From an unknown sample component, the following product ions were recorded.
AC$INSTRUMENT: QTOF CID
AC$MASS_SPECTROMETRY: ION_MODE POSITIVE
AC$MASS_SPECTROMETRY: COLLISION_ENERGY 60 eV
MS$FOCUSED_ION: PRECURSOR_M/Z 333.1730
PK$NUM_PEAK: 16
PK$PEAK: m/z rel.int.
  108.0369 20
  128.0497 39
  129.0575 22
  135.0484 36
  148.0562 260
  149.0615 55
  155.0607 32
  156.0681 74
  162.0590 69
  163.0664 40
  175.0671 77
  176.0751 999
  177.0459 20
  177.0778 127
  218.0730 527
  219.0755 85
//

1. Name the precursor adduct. [M+H]+
2. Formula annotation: C17H21FN4O2
3. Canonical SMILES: COC1CCCN(C(=O)NCc2ccc(-n3ccnc3)c(F)c2)C1
